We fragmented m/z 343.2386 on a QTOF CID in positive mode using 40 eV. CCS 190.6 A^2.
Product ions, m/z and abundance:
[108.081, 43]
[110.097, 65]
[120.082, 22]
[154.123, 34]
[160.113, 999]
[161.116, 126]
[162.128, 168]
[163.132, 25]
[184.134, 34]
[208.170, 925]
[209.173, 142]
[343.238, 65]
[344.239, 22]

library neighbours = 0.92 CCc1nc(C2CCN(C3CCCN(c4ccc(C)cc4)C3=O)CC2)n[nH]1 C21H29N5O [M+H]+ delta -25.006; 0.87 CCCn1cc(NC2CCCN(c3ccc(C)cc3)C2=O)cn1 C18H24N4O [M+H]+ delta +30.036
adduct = [M+H]+
candidate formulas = C21H30N2O2 (+1.7 ppm), C18H34ClF3 (+3.5 ppm), C18H31F5 (-9.6 ppm); 21 CHNOPSFCl formulas within 10 ppm
formula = C21H30N2O2
fragments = 208.170 C13H22NO+; 162.128 C11H16N+; 160.113 C11H14N+
rdbe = 8
smiles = Cc1ccc(N2CCCC(N3CCC4(CCOCC4)CC3)C2=O)cc1
